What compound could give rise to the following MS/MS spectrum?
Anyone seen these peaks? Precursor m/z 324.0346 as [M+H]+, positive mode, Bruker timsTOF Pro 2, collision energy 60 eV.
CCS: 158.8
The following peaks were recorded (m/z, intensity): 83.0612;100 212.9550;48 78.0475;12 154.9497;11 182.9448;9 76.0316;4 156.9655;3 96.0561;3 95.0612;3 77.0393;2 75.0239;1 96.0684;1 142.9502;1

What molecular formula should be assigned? C13H14BrN3O2
Give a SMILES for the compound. c1(CNCc2cncn2C)cc(Br)c2c(c1)OCO2
